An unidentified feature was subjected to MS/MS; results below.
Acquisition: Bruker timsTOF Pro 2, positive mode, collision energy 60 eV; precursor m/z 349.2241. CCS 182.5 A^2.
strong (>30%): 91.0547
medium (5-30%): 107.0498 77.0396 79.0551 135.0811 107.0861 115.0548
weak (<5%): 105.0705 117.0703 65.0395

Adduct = [M+H]+
Neutral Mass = 348.2161
Precursor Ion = C18H29N4O3+
Diagnostic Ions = 91.0547 = benzyl/tropylium; 77.0396 = phenyl
Formula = C18H28N4O3
Rdbe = 7
Smiles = CCOc1ccccc1CN1CCN(C(=O)CNC(=O)NC)C(C)C1
